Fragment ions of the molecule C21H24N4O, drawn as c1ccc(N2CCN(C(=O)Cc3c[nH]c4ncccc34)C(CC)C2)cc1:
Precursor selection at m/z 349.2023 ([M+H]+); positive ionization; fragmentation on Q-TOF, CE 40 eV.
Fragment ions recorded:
# ABUNDANT (>30%)
131.061 [C8H7N2+]
# LESS ABUNDANT (5-30%)
120.082 [C8H10N+] 132.071 [C8H8N2+] 148.113 [C10H14N+] 159.056 [C9H7N2O+] 161.072 [C9H9N2O+] 189.139 [C12H17N2+] 191.155 [C12H19N2+]
# LOW ABUNDANCE (<5%)
119.061 [C7H7N2+] 160.101 [C10H12N2+] 188.131 [C12H16N2+] 202.099 [C11H12N3O+]
Collision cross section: 179.2
